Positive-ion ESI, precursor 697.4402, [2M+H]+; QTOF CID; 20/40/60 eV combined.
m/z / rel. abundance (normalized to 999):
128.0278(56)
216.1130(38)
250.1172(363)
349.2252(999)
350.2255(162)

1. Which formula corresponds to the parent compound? C18H28N4O3
2. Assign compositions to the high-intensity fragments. 349.2252 C18H29N4O3+; 250.1172 C12H16N3O3+; 216.1130 C12H14N3O+
3. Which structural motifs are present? amide; pyrrolidine; pyrazole
4. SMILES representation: Cn1nc(C(=O)N2CCC(C)(C)C2)c(O)c1C(=O)N1CCC(C)(C)C1
5. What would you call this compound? 3,5-bis(3,3-dimethylpyrrolidine-1-carbonyl)-1-methyl-1H-pyrazol-4-ol
